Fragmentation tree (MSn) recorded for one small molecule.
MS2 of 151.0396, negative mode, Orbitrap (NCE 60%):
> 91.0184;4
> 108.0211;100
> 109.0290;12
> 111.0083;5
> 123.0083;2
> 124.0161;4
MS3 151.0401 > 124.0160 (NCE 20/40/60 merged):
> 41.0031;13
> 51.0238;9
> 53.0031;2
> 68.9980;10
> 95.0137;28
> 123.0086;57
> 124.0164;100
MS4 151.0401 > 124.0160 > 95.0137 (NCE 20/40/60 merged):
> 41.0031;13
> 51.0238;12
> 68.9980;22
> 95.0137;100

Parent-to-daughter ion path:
C8H7O3- -(C2H3)-> C6H4O3- -(CHO)-> C5H3O2-
ADDUCT	[M-H]-
FORMULA	C8H8O3
CLASS	Carbonyl compounds
SMILES	c1c(C(C)=O)ccc(O)c1O
NAME	3',4'-Dihydroxyacetophenone
REPORTED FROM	Picea obovata, Picea glauca
